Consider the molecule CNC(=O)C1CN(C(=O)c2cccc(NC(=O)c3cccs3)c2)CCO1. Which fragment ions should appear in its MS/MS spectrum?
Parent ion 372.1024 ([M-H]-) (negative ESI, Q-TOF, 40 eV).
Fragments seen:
minor (<5%): 202.0325 [C11H8NOS-], 205.0609 [C10H9N2O3-], 231.0793 | moderate (5-30%): 100.0411 [C4H6NO2-], 112.0402 [C5H6NO2-] | major (>30%): 82.9970 [C4H3S-], 118.0303 [C7H4NO-], 162.0196, 175.0519 [C9H7N2O2-]
